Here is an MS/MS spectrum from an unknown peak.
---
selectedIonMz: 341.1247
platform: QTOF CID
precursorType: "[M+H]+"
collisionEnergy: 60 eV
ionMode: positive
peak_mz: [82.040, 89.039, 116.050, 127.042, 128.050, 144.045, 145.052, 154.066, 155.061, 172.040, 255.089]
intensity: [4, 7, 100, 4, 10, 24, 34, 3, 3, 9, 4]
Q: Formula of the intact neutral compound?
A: C17H16N4O4
Q: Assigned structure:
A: CC(C)(C(=O)O)n1cc(NC(=O)c2cc(O)nc3ccccc23)cn1
